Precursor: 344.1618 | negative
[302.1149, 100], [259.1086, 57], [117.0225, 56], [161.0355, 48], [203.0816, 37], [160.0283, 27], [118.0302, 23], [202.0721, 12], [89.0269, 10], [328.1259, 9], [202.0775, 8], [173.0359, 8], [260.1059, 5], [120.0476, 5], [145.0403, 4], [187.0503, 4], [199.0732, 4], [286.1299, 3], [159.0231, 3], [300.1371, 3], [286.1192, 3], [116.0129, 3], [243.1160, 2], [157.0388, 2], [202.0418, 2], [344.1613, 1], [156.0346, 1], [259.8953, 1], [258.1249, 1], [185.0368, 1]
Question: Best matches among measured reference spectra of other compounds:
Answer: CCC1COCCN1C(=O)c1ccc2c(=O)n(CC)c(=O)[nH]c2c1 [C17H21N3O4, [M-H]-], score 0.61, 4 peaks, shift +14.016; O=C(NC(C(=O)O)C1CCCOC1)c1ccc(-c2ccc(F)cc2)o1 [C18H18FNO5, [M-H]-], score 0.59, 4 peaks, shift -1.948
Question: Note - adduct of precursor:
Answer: [M-H]-
Question: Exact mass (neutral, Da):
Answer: 345.1689
Question: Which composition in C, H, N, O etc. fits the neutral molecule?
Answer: C18H23N3O4
Question: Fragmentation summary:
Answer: 302.1149 C15H16N3O4-, 260.1059 C13H14N3O3-, 259.1086 C14H15N2O3-, 203.0816 C11H11N2O2-, 173.0359 C9H5N2O2-, 161.0355 C8H5N2O2-, 160.0283 C8H4N2O2-, 145.0403 C8H5N2O-
Question: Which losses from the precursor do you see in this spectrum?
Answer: C3H6 (propene) to 302.1149
Question: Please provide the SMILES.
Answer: CCC1CN(C(=O)c2ccc3c(=O)n(C(C)C)c(=O)[nH]c3c2)CCO1
Question: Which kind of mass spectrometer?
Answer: Bruker timsTOF Pro 2
Question: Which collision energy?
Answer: 60 eV
Question: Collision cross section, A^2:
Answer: 189.8
